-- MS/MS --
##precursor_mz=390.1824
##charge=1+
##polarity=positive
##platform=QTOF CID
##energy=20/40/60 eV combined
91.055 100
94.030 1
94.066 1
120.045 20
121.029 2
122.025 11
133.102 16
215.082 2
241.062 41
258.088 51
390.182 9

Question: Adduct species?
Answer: [M+H]+
Question: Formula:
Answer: C23H23N3O3
Question: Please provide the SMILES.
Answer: CCCC(NC(=O)c1ccc(NC(=O)c2ccc(=O)[nH]c2)cc1)c1ccccc1
